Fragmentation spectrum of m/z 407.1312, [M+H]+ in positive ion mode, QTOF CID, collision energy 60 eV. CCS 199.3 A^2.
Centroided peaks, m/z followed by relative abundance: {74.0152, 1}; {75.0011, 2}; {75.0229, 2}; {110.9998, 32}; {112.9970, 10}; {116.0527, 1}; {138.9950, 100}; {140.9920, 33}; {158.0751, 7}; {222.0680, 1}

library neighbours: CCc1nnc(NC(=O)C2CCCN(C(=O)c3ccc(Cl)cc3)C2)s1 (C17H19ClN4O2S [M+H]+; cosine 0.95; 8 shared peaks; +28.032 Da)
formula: C19H23ClN4O2S
smiles: CC(C)Cc1nnc(NC(=O)C2CCCN(C(=O)c3ccc(Cl)cc3)C2)s1
